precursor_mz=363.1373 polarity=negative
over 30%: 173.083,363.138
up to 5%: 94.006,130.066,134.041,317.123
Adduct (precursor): [M-H]-. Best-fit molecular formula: C19H17FN6O. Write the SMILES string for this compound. Cc1ccc(Cc2nnn(Cc3nc(Cc4cccc(F)c4)no3)n2)cc1. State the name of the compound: 2-({3-[(3-fluorophenyl)methyl]-1,2,4-oxadiazol-5-yl}methyl)-5-[(4-methylphenyl)methyl]-2H-1,2,3,4-tetrazole. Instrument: Bruker timsTOF Pro 2. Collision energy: 20 eV. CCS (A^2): 199.8.
